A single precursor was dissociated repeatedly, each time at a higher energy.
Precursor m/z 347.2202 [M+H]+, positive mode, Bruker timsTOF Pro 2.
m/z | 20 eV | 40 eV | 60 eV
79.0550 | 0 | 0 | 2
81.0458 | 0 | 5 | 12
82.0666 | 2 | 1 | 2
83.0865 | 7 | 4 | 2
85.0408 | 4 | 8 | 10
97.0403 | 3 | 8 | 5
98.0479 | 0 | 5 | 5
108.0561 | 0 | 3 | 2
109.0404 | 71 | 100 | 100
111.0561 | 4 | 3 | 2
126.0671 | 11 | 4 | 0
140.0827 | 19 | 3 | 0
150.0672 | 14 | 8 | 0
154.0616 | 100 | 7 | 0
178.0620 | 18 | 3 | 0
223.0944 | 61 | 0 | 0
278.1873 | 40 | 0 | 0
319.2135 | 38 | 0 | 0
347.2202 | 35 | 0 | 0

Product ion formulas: 223.0944 C8H11N6O2+; 126.0671 C5H8N3O+; 109.0404 C5H5N2O+; 85.0408 C3H5N2O+; 81.0458 C4H5N2+. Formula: C17H26N6O2. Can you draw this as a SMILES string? Cc1nnc(Cn2nnc(C(=O)NCC3(CC(C)C)CCC3)c2C)o1.
